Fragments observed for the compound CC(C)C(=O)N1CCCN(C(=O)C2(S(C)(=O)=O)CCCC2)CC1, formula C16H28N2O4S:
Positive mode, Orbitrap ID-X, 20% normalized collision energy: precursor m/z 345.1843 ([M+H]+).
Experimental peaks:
strong (>30%): 275.1427 [C12H23N2O3S+] 345.1839 [C16H29N2O4S+]
medium (5-30%): 195.1492 [C11H19N2O+] 265.1912 [C15H25N2O2+]
weak (<5%): 303.0910
